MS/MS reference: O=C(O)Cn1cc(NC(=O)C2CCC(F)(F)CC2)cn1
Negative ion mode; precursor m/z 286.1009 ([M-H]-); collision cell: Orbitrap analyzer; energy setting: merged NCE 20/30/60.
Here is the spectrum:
strong (>30%): 41.9981 [CNO-] 142.0667 195.0932 [C10H12FN2O-] 222.1042 [C11H13FN3O-] 242.1105 [C11H14F2N3O-] 286.1004 [C12H14F2N3O3-]
medium (5-30%): 162.0729 215.0994
